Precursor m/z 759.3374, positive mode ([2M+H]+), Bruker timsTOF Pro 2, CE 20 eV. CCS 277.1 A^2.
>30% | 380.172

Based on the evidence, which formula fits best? C20H21N5O3
